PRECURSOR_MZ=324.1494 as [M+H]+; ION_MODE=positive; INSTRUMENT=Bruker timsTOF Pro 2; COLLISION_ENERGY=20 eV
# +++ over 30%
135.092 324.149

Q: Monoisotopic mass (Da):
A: 323.1416
Q: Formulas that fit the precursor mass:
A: C15H27Cl2NO2 (+0.7 ppm), C8H20F3N5O5 (+1.5 ppm), C14H21N5O2S (+1.6 ppm), C13H23ClFN3O3 (+2.9 ppm), C14H18FN5O3 (+8.5 ppm); 36 CHNOPSFCl formulas within 10 ppm
Q: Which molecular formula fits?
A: C14H21N5O2S
Q: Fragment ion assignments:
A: 135.092 C8H11N2+
Q: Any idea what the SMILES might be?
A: CC(C)n1cnc(S(=O)(=O)NCc2cn3c(n2)CCCC3)c1
